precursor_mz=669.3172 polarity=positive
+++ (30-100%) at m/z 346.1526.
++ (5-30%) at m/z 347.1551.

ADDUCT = [2M+Na]+
FORMULA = C19H21N3O2
FRAGMENTS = 346.1526 C19H21N3NaO2+
INSTRUMENT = Bruker timsTOF Pro 2
COLLISION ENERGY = 20/40/60 eV combined
CCS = 239.2
